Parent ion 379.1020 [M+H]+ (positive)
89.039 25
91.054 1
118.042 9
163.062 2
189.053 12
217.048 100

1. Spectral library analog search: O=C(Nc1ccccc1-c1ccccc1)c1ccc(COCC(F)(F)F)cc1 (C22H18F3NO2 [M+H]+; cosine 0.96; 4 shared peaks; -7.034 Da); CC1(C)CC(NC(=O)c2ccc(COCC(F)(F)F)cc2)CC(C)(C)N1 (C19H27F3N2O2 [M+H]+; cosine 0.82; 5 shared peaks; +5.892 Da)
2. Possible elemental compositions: C17H13F3N4O3 (+2.0 ppm), C12H22ClF2N2O5P (+6.4 ppm), C15H21F2N2O3PS (-8.3 ppm), C15H21ClFN2O4P (+9.5 ppm); 158 CHNOPSFCl formulas within 10 ppm
3. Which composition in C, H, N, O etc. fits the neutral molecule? C17H13F3N4O3
4. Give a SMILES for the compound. O=C(Oc1ccc(-n2cnnn2)cc1)c1ccc(COCC(F)(F)F)cc1
5. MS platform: Bruker timsTOF Pro 2
6. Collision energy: 40 eV
7. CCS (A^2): 204.4
